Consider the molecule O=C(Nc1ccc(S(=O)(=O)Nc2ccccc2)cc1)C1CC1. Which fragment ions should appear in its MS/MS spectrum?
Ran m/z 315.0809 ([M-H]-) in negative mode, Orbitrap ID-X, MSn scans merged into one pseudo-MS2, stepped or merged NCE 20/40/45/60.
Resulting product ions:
41.0031 (int. 7) [C2HO-]
41.9984 (int. 18) [CNO-]
50.0035 (int. 4) [C3N-]
78.0349 (int. 17)
91.0424 (int. 15) [C6H5N-]
92.0505 (int. 41) [C6H6N-]
94.0298 (int. 40)
106.0299 (int. 11)
107.0375 (int. 4)
122.0247 (int. 54)
134.0247 (int. 50)
155.0044 (int. 4) [C6H5NO2S-]
159.0688 (int. 24) [C10H9NO-]
160.0766 (int. 11) [C10H10NO-]
175.0637 (int. 45)
181.0769 (int. 9)
182.0847 (int. 39)
183.0925 (int. 8)
251.1191 (int. 9)
315.0809 (int. 100) [C16H15N2O3S-]
